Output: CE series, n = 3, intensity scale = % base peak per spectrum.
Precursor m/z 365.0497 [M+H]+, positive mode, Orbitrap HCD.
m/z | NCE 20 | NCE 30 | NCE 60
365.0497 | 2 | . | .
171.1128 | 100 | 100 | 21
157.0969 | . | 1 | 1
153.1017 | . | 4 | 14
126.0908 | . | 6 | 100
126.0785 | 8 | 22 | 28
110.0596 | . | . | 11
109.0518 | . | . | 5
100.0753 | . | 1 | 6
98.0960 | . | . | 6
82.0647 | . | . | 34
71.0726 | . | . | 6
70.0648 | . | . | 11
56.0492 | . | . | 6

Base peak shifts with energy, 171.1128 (C8H15N2O2+) first, then 126.0908 (C7H12NO+) at the top of the ramp.
{"formula": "C14H18Cl2N2O3S", "smiles": "NC(=O)C1(O)CCCN(CC[S+]([O-])c2cc(Cl)ccc2Cl)C1"}
